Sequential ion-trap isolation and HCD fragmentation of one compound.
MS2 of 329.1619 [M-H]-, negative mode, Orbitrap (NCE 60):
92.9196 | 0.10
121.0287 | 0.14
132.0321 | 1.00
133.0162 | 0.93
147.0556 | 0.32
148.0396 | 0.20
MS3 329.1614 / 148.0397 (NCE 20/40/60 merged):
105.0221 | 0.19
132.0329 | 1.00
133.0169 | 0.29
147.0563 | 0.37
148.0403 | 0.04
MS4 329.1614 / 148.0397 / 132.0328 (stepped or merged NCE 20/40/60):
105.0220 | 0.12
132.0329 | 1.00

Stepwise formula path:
C17H21N4O3-, minus C9H15N3O gives C8H6NO2-
1. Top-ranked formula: C17H22N4O3
2. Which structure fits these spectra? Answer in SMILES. COc1cccc(C=NNC(=O)CCc2c(C)n[nH]c2C)c1OC
